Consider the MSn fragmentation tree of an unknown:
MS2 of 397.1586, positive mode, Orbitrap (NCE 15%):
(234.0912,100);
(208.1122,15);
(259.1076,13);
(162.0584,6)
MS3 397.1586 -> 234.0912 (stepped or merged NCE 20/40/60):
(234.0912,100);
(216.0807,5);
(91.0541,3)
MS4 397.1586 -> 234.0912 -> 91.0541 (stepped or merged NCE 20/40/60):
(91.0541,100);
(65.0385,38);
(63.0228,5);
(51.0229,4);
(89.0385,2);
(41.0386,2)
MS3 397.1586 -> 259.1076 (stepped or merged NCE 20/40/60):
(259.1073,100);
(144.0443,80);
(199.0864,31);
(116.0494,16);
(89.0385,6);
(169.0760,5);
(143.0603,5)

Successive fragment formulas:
C22H25N2O3S+ -(C6H13NO2S)-> C16H12NO+ -(C9H5NO)-> C7H7+
C22H25N2O3S+ -(C8H10S)-> C14H15N2O3+
Adduct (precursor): [M+H]+. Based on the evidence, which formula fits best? C22H24N2O3S. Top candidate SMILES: c1(Cn2c(C(=O)NC(CCSC)C(=O)OC)cc3ccccc32)ccccc1.
